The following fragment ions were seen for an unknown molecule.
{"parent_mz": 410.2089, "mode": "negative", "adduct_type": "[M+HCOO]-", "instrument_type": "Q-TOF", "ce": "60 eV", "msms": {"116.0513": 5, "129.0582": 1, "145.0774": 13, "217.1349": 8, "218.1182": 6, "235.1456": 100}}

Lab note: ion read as [M+HCOO]-, so M = 410.2089 - 44.9982 = 365.2107 Da.
With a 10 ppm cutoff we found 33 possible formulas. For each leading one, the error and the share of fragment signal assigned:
C15H27N9S -0.9 ppm, 100%
C22H27N3O2 +1.0 ppm, 100%
C17H28ClN7 +3.4 ppm, 100%
C18H23N9 +8.4 ppm, 100%
Fragment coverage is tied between C22H27N3O2 and C18H23N9; the assignment is C22H27N3O2 (+1.0 ppm, RDBE 11).
Key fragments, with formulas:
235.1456 C13H19N2O2-, loss of C10H9NO2
218.1182 C13H16NO2-, loss of C10H12N2O2
217.1349 C13H17N2O-, loss of C10H11NO3
145.0774 C9H9N2-, loss of C14H19NO4
116.0513 C8H6N-, loss of C15H22N2O4
Q: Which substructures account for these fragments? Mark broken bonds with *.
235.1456 *NC(=O)CNC(=O)C12CC3CC(CC(C3)C1)C2
218.1182 *C(=O)CNC(=O)C12CC3CC(CC(C3)C1)C2
145.0774 *NCc1cc2ccccc2[nH]1
116.0513 *c1cc2ccccc2[nH]1
Everything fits 2-[(adamantan-1-yl)formamido]-N-[(1H-indol-2-yl)methyl]acetamide, C22H27N3O2, SMILES O=C(CNC(=O)C12CC3CC(CC(C3)C1)C2)NCc1cc2ccccc2[nH]1.
